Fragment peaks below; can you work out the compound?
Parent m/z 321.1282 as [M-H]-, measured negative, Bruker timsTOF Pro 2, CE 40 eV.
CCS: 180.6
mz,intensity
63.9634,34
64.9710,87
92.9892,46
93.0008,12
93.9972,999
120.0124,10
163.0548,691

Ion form [M-H]-; neutral M computed as 321.1282 + 1.0073 = 322.1355.
Entry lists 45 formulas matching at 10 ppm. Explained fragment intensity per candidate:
C16H22N2O3S +1.1 ppm, 100%
C13H23FN2O4S -2.4 ppm, 100%
C10H23N6O2PS +4.3 ppm, 100%
C11H22F4N2O2S +5.2 ppm, 100%
Result: C16H22N2O3S (+1.1 ppm, RDBE 7). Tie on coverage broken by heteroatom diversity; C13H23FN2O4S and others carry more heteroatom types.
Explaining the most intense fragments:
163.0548 C5H11N2O2S-, loss of C11H10O
93.9972 CH4NO2S-, loss of C15H17NO
92.9892 CH3NO2S-, loss of C15H18NO
64.9710 HO2S-, loss of C16H20N2O
63.9634 O2S-, loss of C16H21N2O
Pretty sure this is 1-[2-(2,3-dihydro-1H-inden-5-yl)acetyl]-N-methylpyrrolidine-3-sulfonamide, C16H22N2O3S, SMILES CNS(=O)(=O)C1CCN(C(=O)Cc2ccc3c(c2)CCC3)C1.
